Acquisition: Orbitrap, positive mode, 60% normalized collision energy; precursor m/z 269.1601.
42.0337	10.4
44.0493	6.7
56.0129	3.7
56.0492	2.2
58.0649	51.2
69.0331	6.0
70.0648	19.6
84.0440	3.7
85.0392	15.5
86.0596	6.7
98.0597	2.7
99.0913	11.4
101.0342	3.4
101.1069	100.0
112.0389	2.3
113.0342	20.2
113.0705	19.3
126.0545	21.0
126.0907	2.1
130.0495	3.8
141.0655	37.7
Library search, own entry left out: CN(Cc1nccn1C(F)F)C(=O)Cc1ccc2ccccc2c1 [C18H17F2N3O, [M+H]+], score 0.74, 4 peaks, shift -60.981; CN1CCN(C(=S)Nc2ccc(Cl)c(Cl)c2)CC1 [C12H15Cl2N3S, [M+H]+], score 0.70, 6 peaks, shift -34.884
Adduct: [M+H]+
Monoisotopic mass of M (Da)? 268.1535
Which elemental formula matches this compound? C12H20N4O3
Assign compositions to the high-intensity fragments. 141.0655 C6H9N2O2+; 126.0545 C6H8NO2+; 113.0705 C5H9N2O+; 113.0342 C4H5N2O2+; 101.1069 C5H13N2+; 85.0392 C3H5N2O+; 70.0648 C4H8N+; 58.0649 C3H8N+
Which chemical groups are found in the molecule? amide; imide; tertiary amine; urea; piperazine
Compound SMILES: N1(C)CCN(C(=O)CCCN2C(=O)CNC2=O)CC1
